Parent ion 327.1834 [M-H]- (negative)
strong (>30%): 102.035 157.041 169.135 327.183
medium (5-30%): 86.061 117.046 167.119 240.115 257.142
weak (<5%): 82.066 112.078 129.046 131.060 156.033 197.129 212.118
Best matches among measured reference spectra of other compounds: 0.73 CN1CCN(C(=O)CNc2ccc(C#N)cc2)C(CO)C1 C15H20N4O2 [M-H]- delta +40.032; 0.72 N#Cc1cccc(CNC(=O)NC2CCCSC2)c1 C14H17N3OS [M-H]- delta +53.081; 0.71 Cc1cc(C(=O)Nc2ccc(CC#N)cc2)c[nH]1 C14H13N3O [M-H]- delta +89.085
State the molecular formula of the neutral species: C18H24N4O2
Any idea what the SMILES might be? C(#N)c1ccc(NCC(=O)N2CCCC(NC(=O)C(C)C)C2)cc1
MS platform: Bruker timsTOF Pro 2
Energy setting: 20/40/60 eV combined
Collision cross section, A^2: 180.6
